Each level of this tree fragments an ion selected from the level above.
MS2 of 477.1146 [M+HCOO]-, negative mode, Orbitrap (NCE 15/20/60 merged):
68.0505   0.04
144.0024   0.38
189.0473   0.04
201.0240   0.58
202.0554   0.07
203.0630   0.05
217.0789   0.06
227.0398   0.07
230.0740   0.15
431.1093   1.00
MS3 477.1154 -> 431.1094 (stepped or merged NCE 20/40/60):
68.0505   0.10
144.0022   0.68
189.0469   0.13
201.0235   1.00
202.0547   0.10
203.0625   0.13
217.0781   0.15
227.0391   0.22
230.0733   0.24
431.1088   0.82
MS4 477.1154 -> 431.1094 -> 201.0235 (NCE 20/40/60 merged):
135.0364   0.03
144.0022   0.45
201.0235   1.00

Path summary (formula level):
C22H20ClF2N4O4- -(CH2O2)-> C21H18ClF2N4O2- -(C13H11FN2O)-> C8H7ClFN2O-
1. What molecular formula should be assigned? C21H19ClF2N4O2
2. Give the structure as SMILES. O=C(CN1CCC2(CC1)N=C(c1cccc(F)c1)C(=O)N2)Nc1ccc(F)c(Cl)c1
